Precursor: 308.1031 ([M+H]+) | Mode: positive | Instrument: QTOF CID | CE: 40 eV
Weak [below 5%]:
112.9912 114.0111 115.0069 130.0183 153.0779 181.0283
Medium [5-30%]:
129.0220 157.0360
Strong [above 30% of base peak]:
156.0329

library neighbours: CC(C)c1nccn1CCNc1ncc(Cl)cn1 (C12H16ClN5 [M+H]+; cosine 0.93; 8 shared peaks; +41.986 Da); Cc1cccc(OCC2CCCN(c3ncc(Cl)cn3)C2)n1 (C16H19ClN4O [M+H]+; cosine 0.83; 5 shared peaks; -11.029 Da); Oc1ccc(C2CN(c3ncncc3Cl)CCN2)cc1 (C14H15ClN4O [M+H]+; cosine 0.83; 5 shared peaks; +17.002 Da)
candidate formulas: C12H14ClN7O (+3.2 ppm), C12H13F4N3O2 (+4.7 ppm), C17H16ClF2N (+6.2 ppm), C9H18ClN7OS (-7.8 ppm); 49 CHNOPSFCl formulas within 10 ppm
formula: C12H14ClN7O
fragments: 156.0329 C6H7ClN3+, 130.0183 C4H5ClN3+
rdbe: 9
smiles: CN1CCn2c(CN(C)c3ncc(Cl)cn3)nnc2C1=O
